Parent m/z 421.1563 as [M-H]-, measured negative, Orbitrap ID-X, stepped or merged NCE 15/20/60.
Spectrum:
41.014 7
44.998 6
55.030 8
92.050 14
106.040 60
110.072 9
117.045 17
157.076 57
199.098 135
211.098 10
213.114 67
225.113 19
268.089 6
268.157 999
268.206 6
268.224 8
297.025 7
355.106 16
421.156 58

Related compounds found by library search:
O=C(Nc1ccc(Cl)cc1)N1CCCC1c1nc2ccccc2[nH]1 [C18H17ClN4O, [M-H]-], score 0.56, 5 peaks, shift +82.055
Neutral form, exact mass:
422.1622
Which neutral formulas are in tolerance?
C22H23ClN6O (+3.3 ppm), C17H28F2N4O2S2 (+3.3 ppm), C21H24F2N2O5 (-4.1 ppm), C17H20F6N6 (-4.2 ppm), C25H19FN6 (-4.6 ppm); 90 CHNOPSFCl formulas within 5 ppm
Molecular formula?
C22H23ClN6O
Product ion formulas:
268.157 C15H18N5-; 213.114 C12H13N4-; 199.098 C11H11N4-; 157.076 C10H9N2-; 106.040 C5H4N3-
Proper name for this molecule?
N-(4-CHLOROPHENYL)-4-[4-METHYL-6-(PHENYLAMINO)PYRIMIDIN-2-YL]PIPERAZINE-1-CARBOXAMIDE
Deduced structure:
Cc1cc(Nc2ccccc2)nc(N2CCN(C(=O)Nc3ccc(Cl)cc3)CC2)n1
